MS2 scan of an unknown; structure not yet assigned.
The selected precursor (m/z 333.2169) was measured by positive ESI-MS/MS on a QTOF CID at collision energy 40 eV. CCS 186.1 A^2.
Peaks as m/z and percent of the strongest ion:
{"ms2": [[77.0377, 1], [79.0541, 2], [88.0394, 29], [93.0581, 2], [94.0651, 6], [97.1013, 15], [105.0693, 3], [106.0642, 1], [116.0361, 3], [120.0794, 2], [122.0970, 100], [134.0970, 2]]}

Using [M+H]+, the arithmetic 333.2169 - 1.0073 gives 332.2096 Da for M.
Formula: C19H28N2O3, -1.1 ppm, RDBE 7 (one of 18 candidates at 10 ppm).
Fragments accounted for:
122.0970 C8H12N+, loss of C11H17NO3
116.0361 C4H6NO3+, loss of C15H23N
105.0693 C8H9+, loss of C11H20N2O3
97.1013 C7H13+, loss of C12H16N2O3
94.0651 C6H8N+, loss of C13H21NO3
88.0394 C3H6NO2+, loss of C16H23NO
Cleaved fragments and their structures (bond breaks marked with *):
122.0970 *Nc1ccccc1CC
116.0361 *OCC(=O)NCC(*)=O
105.0693 *c1ccccc1CC
97.1013 *C1CCCCC1C
Verdict: CCc1ccccc1NC(=O)CNC(=O)COC1CCCCC1C (formula C19H28N2O3).
